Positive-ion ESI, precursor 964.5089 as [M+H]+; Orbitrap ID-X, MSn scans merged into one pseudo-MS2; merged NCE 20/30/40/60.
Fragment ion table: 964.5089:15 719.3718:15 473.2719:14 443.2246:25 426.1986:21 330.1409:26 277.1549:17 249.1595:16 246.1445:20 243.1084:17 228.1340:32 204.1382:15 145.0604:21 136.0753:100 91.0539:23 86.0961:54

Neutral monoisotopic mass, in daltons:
963.5025
So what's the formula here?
C43H69N11O14
Groups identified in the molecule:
carboxylic acid, amide, phenol, alcohol, primary amine, benzene ring
Canonical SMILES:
CC(C)CC(NC(=O)C(CC(N)=O)NC(=O)C(CC(C)C)NC(=O)C(CC(N)=O)NC(=O)C(C)NC(=O)CNC(=O)C(CO)NC(=O)C(CC(C)C)NC(=O)C(N)Cc1ccc(O)cc1)C(=O)O
What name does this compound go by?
Carcinoembryonic Antigen CEA
